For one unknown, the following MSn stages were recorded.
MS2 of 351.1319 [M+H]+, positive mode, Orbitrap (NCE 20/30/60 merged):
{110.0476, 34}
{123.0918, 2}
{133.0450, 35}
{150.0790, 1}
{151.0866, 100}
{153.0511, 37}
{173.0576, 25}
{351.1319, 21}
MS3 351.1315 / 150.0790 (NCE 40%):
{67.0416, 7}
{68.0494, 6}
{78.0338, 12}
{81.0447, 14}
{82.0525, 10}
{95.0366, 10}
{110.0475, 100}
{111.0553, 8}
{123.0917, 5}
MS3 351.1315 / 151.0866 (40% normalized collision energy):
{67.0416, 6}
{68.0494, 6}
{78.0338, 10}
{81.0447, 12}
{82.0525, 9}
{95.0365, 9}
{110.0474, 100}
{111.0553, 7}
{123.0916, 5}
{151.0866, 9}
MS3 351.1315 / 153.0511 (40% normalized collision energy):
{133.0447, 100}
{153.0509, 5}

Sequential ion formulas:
C18H18F3N2O2+, minus C10H8F3O gives C8H10N2O+
C18H18F3N2O2+, minus C10H7F3O gives C8H11N2O+
C18H18F3N2O2+, minus C9H11FN2O2 gives C9H7F2+
1. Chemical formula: C18H17F3N2O2
2. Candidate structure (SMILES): CC1CN(C(=O)C(C)c2ccccc2C(F)(F)F)c2cccnc2O1
